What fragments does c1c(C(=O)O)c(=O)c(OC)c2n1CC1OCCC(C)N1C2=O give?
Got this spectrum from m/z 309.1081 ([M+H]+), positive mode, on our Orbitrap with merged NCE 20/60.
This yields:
strong (>30%): 309.1081
medium (5-30%): 168.0293 171.0164 191.0453 214.0350 263.1030
weak (<5%): 154.0135 210.0400
